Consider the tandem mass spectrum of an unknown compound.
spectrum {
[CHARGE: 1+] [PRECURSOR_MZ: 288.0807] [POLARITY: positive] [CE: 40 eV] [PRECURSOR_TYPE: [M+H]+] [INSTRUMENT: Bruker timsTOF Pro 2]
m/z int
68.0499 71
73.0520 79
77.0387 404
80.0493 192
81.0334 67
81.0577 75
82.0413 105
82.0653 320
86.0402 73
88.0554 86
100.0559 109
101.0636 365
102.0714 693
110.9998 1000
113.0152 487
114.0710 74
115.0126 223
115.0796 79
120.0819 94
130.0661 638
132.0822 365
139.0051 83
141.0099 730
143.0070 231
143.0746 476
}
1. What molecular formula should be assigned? C13H15ClFNO3
2. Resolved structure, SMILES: C(O)C1CC(F)CN1C(=O)COc1ccc(Cl)cc1
